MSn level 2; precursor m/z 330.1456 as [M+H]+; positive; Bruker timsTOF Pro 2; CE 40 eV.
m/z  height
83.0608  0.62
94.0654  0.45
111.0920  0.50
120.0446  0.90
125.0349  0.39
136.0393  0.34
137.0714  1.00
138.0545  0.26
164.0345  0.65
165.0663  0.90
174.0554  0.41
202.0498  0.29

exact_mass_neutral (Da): 329.1376. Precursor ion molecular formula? C17H20N3O4+. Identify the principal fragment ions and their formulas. 165.0663 C8H9N2O2+, 137.0714 C7H9N2O+, 120.0446 C7H6NO+. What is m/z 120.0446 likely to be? C7H6NO+. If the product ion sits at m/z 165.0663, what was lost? C9H11NO2. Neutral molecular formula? C17H19N3O4. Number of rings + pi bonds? 10. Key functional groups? carboxylic acid; amide; benzene ring. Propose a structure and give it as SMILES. c1(CCC(=O)Nc2ccc(C(=O)O)cc2)nc(C2CCCC2)no1. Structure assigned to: 4-[3-(3-cyclopentyl-1,2,4-oxadiazol-5-yl)propanamido]benzoic acid.
